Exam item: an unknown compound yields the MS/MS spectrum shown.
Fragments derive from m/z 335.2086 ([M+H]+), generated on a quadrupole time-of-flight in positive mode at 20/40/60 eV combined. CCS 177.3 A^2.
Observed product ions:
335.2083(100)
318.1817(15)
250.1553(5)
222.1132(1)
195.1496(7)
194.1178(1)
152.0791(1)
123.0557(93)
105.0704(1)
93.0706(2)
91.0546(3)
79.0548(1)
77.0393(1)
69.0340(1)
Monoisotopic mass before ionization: 334.2005
Which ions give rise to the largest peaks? 318.1817 C17H24N3O3+, 250.1553 C13H20N3O2+, 195.1496 C11H19N2O+, 123.0557 C6H7N2O+
What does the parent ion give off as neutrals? H3N (ammonia) to 318.1817
What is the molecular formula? C17H26N4O3
Ring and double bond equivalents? 7
Structure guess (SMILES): Cc1cc(C(=O)N2CCC(CC3OCCC3C(N)=O)CC2)n(C)n1
